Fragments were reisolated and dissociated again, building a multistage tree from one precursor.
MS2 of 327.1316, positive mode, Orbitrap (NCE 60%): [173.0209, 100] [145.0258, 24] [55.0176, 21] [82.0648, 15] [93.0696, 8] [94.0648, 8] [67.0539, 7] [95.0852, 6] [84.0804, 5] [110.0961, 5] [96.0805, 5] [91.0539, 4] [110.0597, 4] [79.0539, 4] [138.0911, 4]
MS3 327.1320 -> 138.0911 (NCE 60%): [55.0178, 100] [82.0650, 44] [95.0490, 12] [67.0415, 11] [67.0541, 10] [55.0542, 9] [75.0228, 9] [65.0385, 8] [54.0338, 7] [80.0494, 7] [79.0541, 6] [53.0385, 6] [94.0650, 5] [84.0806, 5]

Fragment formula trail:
C16H18F3N2O2+ -(C8H6F3NO)-> C8H12NO+
1. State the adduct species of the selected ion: [M+H]+
2. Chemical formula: C16H17F3N2O2
3. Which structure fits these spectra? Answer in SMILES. O=C1CCC(NC(=O)c2cccc(C(F)F)c2F)C2(CCC2)N1
4. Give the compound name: 3-(difluoromethyl)-2-fluoro-N-{6-oxo-5-azaspiro[3.5]nonan-9-yl}benzamide
